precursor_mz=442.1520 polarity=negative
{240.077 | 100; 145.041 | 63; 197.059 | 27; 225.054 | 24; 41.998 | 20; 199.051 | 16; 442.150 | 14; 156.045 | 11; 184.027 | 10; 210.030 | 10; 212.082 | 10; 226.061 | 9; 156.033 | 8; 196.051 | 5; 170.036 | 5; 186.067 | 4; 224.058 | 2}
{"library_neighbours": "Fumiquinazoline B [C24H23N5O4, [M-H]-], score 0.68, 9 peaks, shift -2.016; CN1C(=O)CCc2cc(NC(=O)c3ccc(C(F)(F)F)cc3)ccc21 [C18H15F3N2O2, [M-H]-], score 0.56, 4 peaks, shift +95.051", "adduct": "[M-H]-", "formula": "C24H21N5O4", "np_class": "Alkaloids; Anthranilic acid alkaloids", "groups": "lactam; alcohol; tertiary amine; benzene ring; pyrimidine", "smiles": "CC1C(=O)N2c3ccccc3C3(O)CC4C(=O)NC(C)(c5nc6ccccc6c(=O)n54)N1C23", "name": "BRD-K35234321-001-01-9", "reported_from": "Aspergillus fumigatus", "instrument": "Orbitrap ID-X, MSn scans merged into one pseudo-MS2", "collision_energy": "merged NCE 20/30/40/60"}
